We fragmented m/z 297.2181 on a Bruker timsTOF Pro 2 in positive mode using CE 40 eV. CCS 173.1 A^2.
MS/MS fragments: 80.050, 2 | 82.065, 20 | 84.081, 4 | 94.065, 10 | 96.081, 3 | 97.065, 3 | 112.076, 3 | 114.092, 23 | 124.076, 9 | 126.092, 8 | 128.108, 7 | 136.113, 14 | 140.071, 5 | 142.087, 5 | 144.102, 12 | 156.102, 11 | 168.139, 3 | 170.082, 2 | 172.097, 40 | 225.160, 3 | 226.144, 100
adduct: [M+H]+
formula: C16H28N2O3
smiles: C1CCCN1CC1CC(OC)CN1C(=O)COCC1CC1
